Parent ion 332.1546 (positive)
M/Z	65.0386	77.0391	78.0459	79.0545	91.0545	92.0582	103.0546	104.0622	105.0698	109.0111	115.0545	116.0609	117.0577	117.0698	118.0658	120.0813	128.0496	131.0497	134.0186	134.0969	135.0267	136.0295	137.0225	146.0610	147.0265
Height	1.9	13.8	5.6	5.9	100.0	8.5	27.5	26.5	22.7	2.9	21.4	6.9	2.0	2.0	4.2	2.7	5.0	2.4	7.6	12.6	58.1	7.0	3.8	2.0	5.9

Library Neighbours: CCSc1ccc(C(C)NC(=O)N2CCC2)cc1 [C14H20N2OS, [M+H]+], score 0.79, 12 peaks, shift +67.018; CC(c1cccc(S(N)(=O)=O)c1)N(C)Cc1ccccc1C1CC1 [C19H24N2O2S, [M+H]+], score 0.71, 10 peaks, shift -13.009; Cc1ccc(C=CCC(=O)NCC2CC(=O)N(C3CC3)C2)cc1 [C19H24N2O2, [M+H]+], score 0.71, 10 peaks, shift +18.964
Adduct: [M+H]+
Neutral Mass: 331.1467
Candidate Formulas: C16H21N5OS (+1.9 ppm), C13H19F6N3 (-3.0 ppm), C11H21F4N5S (+5.9 ppm); 42 CHNOPSFCl formulas within 10 ppm
Formula: C16H21N5OS
Smiles: CNC(=O)C(Cc1ccccc1)Sc1nnnn1C1CCCC1
Instrument: Bruker timsTOF Pro 2
Collision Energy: 60 eV
Ccs: 175.7
